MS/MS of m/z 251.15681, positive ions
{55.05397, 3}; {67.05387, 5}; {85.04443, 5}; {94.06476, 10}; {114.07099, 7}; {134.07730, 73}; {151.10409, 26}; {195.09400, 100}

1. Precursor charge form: [M+H]+
2. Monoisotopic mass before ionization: 250.1493
3. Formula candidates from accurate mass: C11H20F2N2O2 (+1.0 ppm), C12H24FO2P (-1.0 ppm), C13H24ClFO (-1.7 ppm), C16H23Cl (+2.8 ppm), C14H22N2S (-3.3 ppm)
4. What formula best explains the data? C11H20F2N2O2
5. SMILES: O=C(NCC1CCC(F)(F)CN1)OC(C)(C)C
6. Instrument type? Orbitrap ID-X
7. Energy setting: merged NCE 15/20/60
